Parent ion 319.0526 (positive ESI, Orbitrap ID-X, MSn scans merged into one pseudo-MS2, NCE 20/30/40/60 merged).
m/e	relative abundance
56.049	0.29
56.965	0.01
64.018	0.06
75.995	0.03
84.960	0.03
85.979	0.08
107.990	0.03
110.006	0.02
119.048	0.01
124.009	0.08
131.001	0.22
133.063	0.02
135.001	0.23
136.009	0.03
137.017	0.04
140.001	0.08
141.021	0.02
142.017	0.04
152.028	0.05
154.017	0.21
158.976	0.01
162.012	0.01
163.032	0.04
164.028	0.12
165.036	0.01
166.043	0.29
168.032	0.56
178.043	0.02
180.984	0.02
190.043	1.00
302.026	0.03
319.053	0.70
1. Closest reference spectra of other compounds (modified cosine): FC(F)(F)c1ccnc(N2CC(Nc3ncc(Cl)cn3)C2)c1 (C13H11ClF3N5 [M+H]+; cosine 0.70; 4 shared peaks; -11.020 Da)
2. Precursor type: [M+H]+
3. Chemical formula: C13H11ClN6S
4. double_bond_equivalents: 11
5. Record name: 5-chloro-N-(1-{thieno[3,2-d]pyrimidin-4-yl}azetidin-3-yl)pyrimidin-2-amine
6. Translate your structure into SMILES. Clc1cnc(NC2CN(c3ncnc4ccsc34)C2)nc1
